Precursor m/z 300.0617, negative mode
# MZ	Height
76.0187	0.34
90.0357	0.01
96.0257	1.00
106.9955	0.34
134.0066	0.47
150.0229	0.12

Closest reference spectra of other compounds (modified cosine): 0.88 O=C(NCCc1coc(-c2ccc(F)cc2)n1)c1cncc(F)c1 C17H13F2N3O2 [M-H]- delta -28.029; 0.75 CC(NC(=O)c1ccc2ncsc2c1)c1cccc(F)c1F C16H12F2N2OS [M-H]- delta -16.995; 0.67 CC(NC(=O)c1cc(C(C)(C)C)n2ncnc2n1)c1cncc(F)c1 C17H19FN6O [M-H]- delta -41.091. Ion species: [M-H]-. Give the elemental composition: C15H12FN3OS. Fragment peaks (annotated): 150.0229 C7H3FN2O-, 134.0066 C7H4NS-, 96.0257 C5H3FN-, 76.0187 C5H2N-. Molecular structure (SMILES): n1cc(F)cc(C(C)NC(=O)c2ccc3ncsc3c2)c1. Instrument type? Bruker timsTOF Pro 2. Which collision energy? 60 eV. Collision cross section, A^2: 170.6.
